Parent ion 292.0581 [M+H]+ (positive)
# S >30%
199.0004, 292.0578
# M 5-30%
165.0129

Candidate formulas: C8H16F2NO4PS (+0.9 ppm), C13H13N3OS2 (+2.8 ppm), C9H13N3O6S (-5.8 ppm), C9H13ClF3NO4 (+7.9 ppm), C17H9NO4 (-8.0 ppm); 52 CHNOPSFCl formulas within 10 ppm. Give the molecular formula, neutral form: C13H13N3OS2. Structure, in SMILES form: c1cc2nc(SC3CCC(C#N)C3)n(C)c(=O)c2s1. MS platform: Bruker timsTOF Pro 2. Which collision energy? 20 eV. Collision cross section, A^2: 159.7.
